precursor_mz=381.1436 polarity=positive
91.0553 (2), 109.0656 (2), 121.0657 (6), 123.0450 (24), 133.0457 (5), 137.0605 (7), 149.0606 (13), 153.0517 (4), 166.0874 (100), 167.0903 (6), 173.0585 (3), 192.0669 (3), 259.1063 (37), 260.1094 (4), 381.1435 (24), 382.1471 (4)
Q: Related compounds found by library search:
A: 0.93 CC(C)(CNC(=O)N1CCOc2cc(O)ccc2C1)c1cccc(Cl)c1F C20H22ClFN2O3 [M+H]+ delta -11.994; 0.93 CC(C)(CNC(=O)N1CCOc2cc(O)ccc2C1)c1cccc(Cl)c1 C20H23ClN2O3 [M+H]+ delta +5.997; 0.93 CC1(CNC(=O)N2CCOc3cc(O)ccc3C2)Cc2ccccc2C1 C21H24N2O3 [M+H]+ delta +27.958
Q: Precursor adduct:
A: [M+H]+
Q: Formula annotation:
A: C19H19F3N2O3
Q: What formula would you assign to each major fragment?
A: 259.1063 C12H14F3N2O+, 192.0669 C10H10NO3+
Q: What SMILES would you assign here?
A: O=C(NCCc1ccc(C(F)(F)F)cc1)N1CCOc2cc(O)ccc2C1
Q: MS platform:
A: Bruker timsTOF Pro 2
Q: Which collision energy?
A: stepped 20/40/60 eV
